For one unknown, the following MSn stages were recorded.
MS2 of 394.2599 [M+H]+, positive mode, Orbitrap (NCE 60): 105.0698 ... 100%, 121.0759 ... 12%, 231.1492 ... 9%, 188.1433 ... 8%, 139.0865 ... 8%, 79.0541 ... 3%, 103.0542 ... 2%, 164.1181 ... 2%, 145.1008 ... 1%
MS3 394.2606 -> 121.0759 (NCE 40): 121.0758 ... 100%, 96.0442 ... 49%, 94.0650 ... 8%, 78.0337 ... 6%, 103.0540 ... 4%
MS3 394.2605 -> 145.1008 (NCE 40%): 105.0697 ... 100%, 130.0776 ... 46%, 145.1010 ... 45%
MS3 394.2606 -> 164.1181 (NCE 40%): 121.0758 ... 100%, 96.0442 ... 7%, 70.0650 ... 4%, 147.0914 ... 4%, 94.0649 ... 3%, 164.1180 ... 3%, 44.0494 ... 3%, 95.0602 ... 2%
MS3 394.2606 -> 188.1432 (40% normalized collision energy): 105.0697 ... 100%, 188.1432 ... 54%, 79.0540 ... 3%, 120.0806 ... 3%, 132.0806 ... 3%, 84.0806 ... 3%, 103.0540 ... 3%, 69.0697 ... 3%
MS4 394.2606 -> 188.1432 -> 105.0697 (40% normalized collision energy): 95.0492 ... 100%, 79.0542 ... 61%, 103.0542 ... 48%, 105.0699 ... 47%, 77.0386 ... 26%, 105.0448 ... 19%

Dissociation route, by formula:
C23H32N5O+ -(C16H23N3O)-> C7H9N2+
C23H32N5O+ -(C12H19N5O)-> C11H13+
C23H32N5O+ -(C14H18N2O)-> C9H14N3+
C23H32N5O+ -(C10H14N4O)-> C13H18N+ -(C5H9N)-> C8H9+
{"formula": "C23H31N5O", "smiles": "c1ccc(CCN2CCC(NC(=O)N3CCN(c4ccccn4)CC3)CC2)cc1"}
